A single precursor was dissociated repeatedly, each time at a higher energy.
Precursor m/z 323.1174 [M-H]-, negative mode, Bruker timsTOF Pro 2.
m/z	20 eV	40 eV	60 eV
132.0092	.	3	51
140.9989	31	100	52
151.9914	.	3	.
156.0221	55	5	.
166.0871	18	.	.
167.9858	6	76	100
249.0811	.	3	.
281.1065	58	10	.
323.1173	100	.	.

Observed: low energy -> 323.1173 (C16H20ClN2O3-) base peak; high energy -> 167.9858 (C7H3ClNO2-) base peak.
{"formula": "C16H21ClN2O3", "smiles": "c1cc(OC)c(NC(=O)C(NC(C)=O)C2CCCC2)cc1Cl"}
